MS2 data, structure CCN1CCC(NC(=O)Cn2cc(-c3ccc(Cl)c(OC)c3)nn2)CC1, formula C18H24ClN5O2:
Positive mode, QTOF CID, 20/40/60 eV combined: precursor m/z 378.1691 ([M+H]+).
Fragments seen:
70.065=13.8 C4H8N+
72.081=11.7 C4H10N+
82.065=38.1 C5H8N+
84.081=9.1 C5H10N+
96.081=45.9 C6H10N+
110.097=21.0 C7H12N+
111.104=20.1 C7H13N+
112.076=22.0 C6H10NO+
112.112=39.7 C7H14N+
126.091=3.1 C7H12NO+
127.100=5.7
127.123=10.2 C7H15N2+
139.124=4.0 C8H15N2+
141.103=9.6 C7H13N2O+
155.119=51.2 C8H15N2O+
170.142=39.6
212.047=3.6
350.163=16.1
378.169=100.0 C18H25ClN5O2+
